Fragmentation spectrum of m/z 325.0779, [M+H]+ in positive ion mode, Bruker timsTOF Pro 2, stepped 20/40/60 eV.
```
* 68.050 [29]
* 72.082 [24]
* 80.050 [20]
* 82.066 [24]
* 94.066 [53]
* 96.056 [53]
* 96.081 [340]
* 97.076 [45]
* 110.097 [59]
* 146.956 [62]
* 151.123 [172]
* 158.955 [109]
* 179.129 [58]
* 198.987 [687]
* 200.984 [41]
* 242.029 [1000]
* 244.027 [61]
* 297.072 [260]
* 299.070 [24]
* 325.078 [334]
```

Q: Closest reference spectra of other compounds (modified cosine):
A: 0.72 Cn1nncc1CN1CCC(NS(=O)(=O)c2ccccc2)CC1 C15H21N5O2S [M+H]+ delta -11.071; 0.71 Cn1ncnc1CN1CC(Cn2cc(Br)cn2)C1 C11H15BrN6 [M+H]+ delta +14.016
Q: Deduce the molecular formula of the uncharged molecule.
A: C12H17BrN6
Q: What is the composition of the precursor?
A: C12H18BrN6+
Q: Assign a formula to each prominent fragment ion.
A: 242.029 C9H13BrN3+; 198.987 C7H8BrN2+; 158.955 C4H4BrN2+; 146.956 C3H4BrN2+; 96.081 C6H10N+
Q: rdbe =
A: 7
Q: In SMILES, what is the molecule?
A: n1cc(Br)cn1C1CCN(Cc2cnnn2C)CC1
Q: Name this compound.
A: 4-(4-bromo-1H-pyrazol-1-yl)-1-[(1-methyl-1H-1,2,3-triazol-5-yl)methyl]piperidine
